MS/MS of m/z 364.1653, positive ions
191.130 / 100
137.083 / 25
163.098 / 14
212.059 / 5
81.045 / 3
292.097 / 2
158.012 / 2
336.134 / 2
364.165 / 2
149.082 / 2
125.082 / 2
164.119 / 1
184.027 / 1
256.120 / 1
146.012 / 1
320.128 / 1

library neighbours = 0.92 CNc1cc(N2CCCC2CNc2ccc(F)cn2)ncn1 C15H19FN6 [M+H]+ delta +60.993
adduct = [M+H]+
formula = C16H22ClN7O
smiles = CCOc1nc(NCC2CCCN2c2cc(NC)ncn2)ncc1Cl
instrument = Bruker timsTOF Pro 2
collision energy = 40 eV
ccs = 188.8
